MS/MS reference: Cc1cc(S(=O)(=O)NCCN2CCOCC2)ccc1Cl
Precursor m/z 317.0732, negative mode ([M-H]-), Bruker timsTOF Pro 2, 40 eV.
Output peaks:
> 30 %:
125.0171; 188.9785
5–30 %:
140.0265; 203.9890; 317.0748
≤ 5 %:
63.9634; 141.0117; 287.0619
CCS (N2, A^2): 175.7
